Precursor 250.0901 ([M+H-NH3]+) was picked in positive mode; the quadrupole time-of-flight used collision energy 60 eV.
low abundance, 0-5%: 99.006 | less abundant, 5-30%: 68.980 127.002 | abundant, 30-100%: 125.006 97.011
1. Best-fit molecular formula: C13H18N2O2S
2. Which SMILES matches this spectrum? Cc1cscc1C(=O)N(C)C1(C(N)=O)CCCC1
